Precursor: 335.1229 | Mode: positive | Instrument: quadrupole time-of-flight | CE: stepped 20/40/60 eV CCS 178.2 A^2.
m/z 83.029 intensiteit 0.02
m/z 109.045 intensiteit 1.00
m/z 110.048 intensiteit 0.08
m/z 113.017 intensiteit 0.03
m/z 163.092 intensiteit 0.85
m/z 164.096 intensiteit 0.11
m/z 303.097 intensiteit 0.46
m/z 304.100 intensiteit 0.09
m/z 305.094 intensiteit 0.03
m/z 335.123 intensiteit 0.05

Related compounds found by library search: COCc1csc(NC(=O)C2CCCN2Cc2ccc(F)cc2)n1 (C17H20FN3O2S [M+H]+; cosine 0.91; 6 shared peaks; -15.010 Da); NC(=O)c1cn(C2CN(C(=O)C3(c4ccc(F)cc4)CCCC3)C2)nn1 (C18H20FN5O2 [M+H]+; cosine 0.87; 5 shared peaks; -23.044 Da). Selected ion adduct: [M+H]+. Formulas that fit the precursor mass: C17H19FN2O2S (+1.5 ppm), C15H21F2O4P (+3.2 ppm), C14H17F3N2O4 (+4.7 ppm), C11H21F3N2O4S (-5.4 ppm); 73 CHNOPSFCl formulas within 10 ppm. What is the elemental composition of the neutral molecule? C17H19FN2O2S. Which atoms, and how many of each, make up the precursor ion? C17H20FN2O2S+. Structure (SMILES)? COCc1csc(NC(=O)C2(c3ccc(F)cc3)CCCC2)n1.
